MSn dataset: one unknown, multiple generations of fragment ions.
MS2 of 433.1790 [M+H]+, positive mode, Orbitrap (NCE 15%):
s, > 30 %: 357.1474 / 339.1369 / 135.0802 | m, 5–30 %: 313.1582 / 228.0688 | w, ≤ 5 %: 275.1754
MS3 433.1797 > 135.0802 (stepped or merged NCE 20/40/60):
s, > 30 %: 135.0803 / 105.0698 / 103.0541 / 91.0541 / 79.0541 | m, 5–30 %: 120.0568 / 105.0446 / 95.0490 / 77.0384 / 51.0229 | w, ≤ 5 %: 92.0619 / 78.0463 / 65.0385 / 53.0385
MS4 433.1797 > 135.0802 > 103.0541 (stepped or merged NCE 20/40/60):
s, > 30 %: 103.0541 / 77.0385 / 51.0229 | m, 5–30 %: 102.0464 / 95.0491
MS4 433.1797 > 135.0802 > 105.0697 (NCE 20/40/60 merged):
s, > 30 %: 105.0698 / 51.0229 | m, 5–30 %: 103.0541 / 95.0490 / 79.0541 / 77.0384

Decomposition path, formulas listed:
C22H29N2O5S+ -(C13H18N2O4S)-> C9H11O+ -(CH4O)-> C8H7+
C22H29N2O5S+ -(C13H18N2O4S)-> C9H11O+ -(CH2O)-> C8H9+
Question: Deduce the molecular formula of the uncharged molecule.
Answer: C22H28N2O5S
Question: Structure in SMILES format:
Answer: COc1ccc(CCS(=O)(=O)NCC2CCN(C(=O)Oc3ccccc3)CC2)cc1
